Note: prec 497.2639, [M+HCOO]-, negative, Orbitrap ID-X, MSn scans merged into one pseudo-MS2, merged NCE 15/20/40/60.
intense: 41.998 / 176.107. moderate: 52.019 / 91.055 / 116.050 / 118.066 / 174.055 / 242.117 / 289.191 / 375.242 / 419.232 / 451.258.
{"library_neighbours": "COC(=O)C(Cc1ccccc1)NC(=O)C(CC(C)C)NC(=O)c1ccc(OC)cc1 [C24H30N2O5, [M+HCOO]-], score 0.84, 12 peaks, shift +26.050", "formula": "C27H36N2O4", "fragments": "176.107 C11H14NO-; 116.050 C8H6N-; 41.998 CNO-", "smiles": "COC(=O)C(Cc1ccccc1)NC(=O)C(CC(C)C)NC(=O)c1ccc(C(C)(C)C)cc1"}
